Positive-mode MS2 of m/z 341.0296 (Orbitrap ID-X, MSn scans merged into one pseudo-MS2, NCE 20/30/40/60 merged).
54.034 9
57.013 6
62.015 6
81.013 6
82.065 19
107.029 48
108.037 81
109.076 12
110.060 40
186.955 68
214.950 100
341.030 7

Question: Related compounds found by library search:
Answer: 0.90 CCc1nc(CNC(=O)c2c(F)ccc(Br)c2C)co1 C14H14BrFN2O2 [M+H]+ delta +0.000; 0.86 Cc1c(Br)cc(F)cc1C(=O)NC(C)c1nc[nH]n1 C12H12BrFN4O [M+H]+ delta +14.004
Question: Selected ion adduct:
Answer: [M+H]+
Question: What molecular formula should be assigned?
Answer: C14H14BrFN2O2
Question: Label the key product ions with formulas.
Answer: 214.950 C8H5BrFO+; 186.955 C7H5BrF+; 110.060 C6H8NO+; 108.037 C7H5F+; 107.029 C7H4F+
Question: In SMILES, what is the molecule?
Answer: CCc1nc(CNC(=O)c2cc(F)cc(Br)c2C)co1
Question: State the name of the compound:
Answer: 3-bromo-N-[(2-ethyl-1,3-oxazol-4-yl)methyl]-5-fluoro-2-methylbenzamide
